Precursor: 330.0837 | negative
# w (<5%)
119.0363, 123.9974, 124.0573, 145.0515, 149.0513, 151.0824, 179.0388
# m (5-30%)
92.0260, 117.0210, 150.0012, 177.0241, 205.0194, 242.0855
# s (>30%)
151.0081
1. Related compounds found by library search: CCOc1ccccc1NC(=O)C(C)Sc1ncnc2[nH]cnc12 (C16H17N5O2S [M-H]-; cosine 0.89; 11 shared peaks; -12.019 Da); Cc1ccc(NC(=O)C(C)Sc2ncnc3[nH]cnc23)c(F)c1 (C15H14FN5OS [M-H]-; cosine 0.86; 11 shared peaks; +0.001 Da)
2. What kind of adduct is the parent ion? [M-H]-
3. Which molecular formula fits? C15H14FN5OS
4. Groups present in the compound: amide, thioether, benzene ring, imidazole, pyrimidine, aryl fluoride
5. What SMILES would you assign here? Cc1ccc(F)cc1NC(=O)C(C)Sc1ncnc2[nH]cnc12
6. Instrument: Bruker timsTOF Pro 2
7. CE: 40 eV
8. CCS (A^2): 172.7
